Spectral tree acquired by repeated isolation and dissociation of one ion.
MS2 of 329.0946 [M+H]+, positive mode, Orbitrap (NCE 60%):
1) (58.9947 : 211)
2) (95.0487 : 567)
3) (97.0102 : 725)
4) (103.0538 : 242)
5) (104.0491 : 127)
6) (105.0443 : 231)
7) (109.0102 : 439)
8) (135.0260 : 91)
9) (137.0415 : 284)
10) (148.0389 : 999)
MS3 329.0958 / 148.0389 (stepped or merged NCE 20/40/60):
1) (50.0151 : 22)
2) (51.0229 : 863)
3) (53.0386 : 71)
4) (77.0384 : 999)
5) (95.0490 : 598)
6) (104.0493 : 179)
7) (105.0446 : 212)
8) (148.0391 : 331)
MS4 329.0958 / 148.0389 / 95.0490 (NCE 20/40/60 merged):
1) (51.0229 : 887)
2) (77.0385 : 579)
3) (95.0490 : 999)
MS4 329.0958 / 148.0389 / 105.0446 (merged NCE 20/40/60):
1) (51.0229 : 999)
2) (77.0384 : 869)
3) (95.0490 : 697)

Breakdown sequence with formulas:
C17H17N2O3S+, minus C9H11NOS gives C8H6NO2+
1. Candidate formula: C17H16N2O3S
2. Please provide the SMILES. O=C(Cn1c(=O)oc2ccccc21)NCC1(c2ccsc2)CC1
